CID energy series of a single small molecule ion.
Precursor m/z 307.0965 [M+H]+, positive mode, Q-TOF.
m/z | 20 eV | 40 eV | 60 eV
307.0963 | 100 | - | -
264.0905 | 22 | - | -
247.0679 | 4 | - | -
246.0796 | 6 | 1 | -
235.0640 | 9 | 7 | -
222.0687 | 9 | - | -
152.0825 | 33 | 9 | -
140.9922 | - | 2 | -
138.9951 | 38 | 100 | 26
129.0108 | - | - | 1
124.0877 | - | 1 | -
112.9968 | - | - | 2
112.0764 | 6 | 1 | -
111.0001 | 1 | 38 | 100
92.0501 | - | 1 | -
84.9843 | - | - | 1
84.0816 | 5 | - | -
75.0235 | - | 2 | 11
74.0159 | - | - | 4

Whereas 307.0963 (C14H16ClN4O2+) is the most intense fragment under gentle conditions, 111.0001 (C6H4Cl+) prevails under harsh ones.
1. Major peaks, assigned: 264.0905 C13H15ClN3O+, 152.0825 C7H10N3O+, 138.9951 C7H4ClO+, 111.0001 C6H4Cl+, 75.0235 C6H3+
2. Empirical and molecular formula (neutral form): C14H15ClN4O2
3. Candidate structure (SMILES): Nc1nnc(C2CCCN(C(=O)c3cccc(Cl)c3)C2)o1
